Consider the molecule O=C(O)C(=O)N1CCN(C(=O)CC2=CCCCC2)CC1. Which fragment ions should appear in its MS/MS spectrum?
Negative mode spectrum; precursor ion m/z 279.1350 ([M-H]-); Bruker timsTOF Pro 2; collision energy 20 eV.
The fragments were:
high (over 30%): 207.1507 [C12H19N2O-]. mid (5 to 30%): 152.1076 [C9H14NO-] 251.1399 [C13H19N2O3-]. low (up to 5%): 205.1344 [C12H17N2O-] 279.1349 [C14H19N2O4-].
Collision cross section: 188.0
